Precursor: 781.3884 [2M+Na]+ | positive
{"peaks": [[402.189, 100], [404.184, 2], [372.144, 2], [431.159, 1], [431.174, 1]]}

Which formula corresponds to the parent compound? C21H25N5O2. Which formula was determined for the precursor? C42H50N10NaO4+. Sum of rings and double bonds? 12. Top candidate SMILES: Cc1cc(C(=O)NC2CCCN(c3ncccn3)C2)c(C)n1Cc1ccco1. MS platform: Bruker timsTOF Pro 2. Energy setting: 60 eV. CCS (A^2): 283.0.
